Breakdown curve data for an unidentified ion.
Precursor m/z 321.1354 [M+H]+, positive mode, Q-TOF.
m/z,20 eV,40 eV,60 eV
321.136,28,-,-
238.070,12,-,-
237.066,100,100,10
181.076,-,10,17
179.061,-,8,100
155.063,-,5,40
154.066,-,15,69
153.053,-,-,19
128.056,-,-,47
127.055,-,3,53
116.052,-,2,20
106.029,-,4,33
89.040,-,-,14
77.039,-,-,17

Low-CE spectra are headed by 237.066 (C14H9N2O2+); high-CE spectra are headed by 179.061 (C12H7N2+).
{"fragments": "237.066 C14H9N2O2+; 181.076 C12H9N2+; 179.061 C12H7N2+; 155.063 C10H7N2+; 77.039 C6H5+", "formula": "C18H16N4O2", "smiles": "c1(C(=O)NCCCC#N)cc(-c2ccco2)nn1-c1ccccc1"}
